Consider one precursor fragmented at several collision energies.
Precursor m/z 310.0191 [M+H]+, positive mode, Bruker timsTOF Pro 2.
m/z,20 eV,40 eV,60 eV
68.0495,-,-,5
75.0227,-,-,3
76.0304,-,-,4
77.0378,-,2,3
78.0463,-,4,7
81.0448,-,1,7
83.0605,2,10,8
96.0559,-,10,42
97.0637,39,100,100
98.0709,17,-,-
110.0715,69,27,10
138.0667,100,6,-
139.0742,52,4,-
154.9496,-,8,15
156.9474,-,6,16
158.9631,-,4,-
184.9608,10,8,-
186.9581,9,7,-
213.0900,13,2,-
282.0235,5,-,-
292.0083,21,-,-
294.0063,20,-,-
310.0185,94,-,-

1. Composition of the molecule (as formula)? C12H12BrN3O2
2. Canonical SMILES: Cc1cc(NC(=O)COc2ccc(Br)cc2)[nH]n1
